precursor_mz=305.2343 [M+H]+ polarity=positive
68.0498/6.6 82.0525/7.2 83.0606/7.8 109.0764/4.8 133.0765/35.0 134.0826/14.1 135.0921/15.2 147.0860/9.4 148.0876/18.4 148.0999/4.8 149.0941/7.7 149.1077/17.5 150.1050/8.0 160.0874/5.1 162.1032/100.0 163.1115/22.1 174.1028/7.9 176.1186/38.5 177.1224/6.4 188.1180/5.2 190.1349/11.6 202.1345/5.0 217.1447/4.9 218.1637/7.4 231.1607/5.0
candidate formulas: C17H28N4O (+2.3 ppm), C17H36S2 (+3.9 ppm), C16H32O5 (+6.7 ppm); 8 CHNOPSFCl formulas within 10 ppm
formula: C17H28N4O
rdbe: 6
groups: alcohol; tertiary amine; piperazine; pyrimidine
smiles: CC(C)(O)CN1CCN(c2cc(C)nc(C3CC3)n2)CC1C
name: 1-[4-(2-cyclopropyl-6-methylpyrimidin-4-yl)-2-methylpiperazin-1-yl]-2-methylpropan-2-ol
instrument: Bruker timsTOF Pro 2
collision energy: 60 eV
ccs: 180.9
